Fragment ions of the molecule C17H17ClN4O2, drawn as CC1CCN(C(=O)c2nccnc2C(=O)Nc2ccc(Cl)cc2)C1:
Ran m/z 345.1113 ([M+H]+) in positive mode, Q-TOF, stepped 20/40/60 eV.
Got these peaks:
• 69.070 3 (C5H9+)
• 79.029 13 (C4H3N2+)
• 104.024 3 (C5H2N3+)
• 132.020 4 (C6H2N3O+)
• 150.031 11 (C6H4N3O2+)
• 162.031 22 (C7H4N3O2+)
• 218.093 100 (C11H12N3O2+)
• 260.023 2 (C12H7ClN3O2+)
Ion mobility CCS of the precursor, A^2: 183.1
